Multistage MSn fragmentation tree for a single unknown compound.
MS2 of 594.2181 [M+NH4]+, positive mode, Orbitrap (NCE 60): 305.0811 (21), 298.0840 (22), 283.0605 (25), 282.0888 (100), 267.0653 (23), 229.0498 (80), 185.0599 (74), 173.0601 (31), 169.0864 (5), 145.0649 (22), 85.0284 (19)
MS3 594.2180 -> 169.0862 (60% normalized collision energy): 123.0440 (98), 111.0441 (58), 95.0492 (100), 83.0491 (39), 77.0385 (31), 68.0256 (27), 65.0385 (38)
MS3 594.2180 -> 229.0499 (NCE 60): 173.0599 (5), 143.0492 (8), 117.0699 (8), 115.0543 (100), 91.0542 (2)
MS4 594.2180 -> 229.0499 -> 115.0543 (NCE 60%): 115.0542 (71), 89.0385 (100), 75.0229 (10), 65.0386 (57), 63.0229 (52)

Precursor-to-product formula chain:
C28H36NO13+ -(C19H23NO10)-> C9H13O3+
C28H36NO13+ -(C15H27NO9)-> C13H9O4+ -(C4H2O4)-> C9H7+
formula	C28H32O13
name	Podophyllotoxin 4-O-glucoside
smiles	COc1cc(C2c3cc4c(cc3C(OC3OC(CO)C(O)C(O)C3O)C3COC(=O)C23)OCO4)cc(OC)c1OC
